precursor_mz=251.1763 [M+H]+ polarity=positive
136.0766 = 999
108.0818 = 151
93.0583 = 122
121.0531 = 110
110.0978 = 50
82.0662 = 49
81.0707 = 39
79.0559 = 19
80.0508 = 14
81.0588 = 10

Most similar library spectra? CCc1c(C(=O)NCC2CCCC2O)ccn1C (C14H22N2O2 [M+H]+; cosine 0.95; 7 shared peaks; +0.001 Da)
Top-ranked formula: C14H22N2O2
Which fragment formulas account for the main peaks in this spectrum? 136.0766 C8H10NO+, 108.0818 C7H10N+, 93.0583 C6H7N+
What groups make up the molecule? amide; alcohol
Annotated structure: CCc1c(C(=O)NC2CCC(CO)C2)ccn1C
Compound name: 2-ethyl-N-[(1S,3R)-3-(hydroxymethyl)cyclopentyl]-1-methyl-1H-pyrrole-3-carboxamide
MS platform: Bruker timsTOF Pro 2
CE: 40 eV
